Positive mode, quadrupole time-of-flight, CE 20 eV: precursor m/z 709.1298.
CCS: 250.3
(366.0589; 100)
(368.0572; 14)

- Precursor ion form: [2M+Na]+
- What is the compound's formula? C18H17NO2S2
